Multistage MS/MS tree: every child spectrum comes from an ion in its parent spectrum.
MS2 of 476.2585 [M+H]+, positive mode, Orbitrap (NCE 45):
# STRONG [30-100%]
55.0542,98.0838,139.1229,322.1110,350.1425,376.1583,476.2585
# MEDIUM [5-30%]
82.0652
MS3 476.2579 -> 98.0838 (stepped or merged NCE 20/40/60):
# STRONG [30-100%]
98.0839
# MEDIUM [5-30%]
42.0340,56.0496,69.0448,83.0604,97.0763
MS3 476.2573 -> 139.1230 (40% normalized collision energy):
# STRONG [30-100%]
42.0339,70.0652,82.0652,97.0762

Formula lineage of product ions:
C26H31FN7O+ -(C21H21FN5O)-> C5H10N2+
C26H31FN7O+ -(C18H16FN5O)-> C8H15N2+
Formula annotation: C26H30FN7O
Connectivity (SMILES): COc1cc2c(-c3cnn4cc(N5CCC(N6CCN(C)CC6)CC5)cnc34)ccnc2cc1F
Name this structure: ALK2-IN-4
